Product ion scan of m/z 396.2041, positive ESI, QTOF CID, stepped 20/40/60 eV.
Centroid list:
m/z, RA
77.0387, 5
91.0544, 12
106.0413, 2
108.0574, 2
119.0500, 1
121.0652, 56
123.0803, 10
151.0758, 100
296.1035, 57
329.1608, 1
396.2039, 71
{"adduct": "[M+H]+", "neutral_mass": "395.1957", "precursor_ion": "C21H26N5O3+", "fragments": "296.1035 C16H14N3O3+; 151.0758 C9H11O2+; 123.0803 C8H11O+; 121.0652 C8H9O+; 91.0544 C7H7+; 77.0387 C6H5+", "diagnostic_ions": "121.0652 = methoxybenzyl, 91.0544 = benzyl/tropylium, 77.0387 = phenyl", "formula": "C21H25N5O3", "rdbe": "12", "groups": "amide, methoxy, secondary amine, benzene ring, pyridine, pyrrolidine, pyrazole", "smiles": "COc1ccc(Cn2ncc3cc(C(=O)N(C)C4CCNC4)cnc32)c(OC)c1"}
